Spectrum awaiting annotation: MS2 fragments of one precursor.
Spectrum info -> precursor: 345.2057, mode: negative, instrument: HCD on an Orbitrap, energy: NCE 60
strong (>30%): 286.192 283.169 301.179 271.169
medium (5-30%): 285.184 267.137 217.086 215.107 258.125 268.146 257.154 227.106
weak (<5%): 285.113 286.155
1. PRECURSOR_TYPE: [M-H]-
2. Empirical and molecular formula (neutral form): C21H30O4
3. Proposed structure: COc1c(C(C)C)cc2c(c1O)C1(C(=O)O)CCCC(C)(C)C1CC2
4. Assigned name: 12-O-Methylcarnosic acid
5. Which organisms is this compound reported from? Salvia officinalis, Salvia rosmarinus and 6 more
